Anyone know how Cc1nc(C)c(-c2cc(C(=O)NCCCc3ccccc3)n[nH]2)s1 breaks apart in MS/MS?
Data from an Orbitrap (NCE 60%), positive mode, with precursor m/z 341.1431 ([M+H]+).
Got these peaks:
strong (>30%): 109.011 150.037 206.038 [C9H8N3OS+] 224.049
medium (5-30%): 65.039 92.049 117.057 149.029
